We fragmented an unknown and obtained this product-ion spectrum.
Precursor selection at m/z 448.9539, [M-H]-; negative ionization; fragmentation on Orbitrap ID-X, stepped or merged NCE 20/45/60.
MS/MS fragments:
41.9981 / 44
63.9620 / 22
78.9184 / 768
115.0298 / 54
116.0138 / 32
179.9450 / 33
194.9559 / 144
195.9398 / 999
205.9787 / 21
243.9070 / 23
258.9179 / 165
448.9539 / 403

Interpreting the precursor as [M-H]- gives M = 448.9539 + 1.0073, i.e. 449.9612 Da.
Elemental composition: C14H10BrF3N4O3S, +0.6 ppm, RDBE 10.
Peak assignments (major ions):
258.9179 C7H4BrN2O2S-, loss of C7H5F3N2O
179.9450 C7H3BrN-, loss of C7H6F3N3O3S
78.9184 Br-, loss of C14H9F3N4O3S; bromide
41.9981 CNO-, loss of C13H9BrF3N3O2S; cyanate
Portions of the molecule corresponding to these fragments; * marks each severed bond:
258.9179 *NS(=O)(=O)c1cc(Br)cc(C#N)c1
179.9450 *c1cc(Br)cc(C#N)c1
Verdict: N#Cc1cc(Br)cc(S(=O)(=O)NC(=O)Cc2ccn(CC(F)(F)F)n2)c1 (formula C14H10BrF3N4O3S).
